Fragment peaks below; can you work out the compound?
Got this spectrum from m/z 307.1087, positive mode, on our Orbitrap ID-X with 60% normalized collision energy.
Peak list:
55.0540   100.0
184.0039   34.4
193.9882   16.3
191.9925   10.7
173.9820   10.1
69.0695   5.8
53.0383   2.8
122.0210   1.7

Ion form [M+H]+; neutral M computed as 307.1087 - 1.0073 = 306.1014.
Elemental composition C13H17F3N2OS (+0.2 ppm, RDBE 5), picked from 24 formulas within 5 ppm.
Fragment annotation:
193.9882 C6H3F3NOS+, loss of C7H15N
173.9820 C6H2F2NOS+, loss of C7H16FN
69.0695 C5H9+, loss of C8H9F3N2OS
55.0540 C4H7+, loss of C9H11F3N2OS
Matched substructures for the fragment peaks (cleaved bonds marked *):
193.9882 *C(=O)Cc1nc(C(F)(F)F)cs1
55.0540 *C1(*)CCC1
So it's CCC1(CNC(=O)Cc2nc(C(F)(F)F)cs2)CCC1, which fits C13H17F3N2OS.
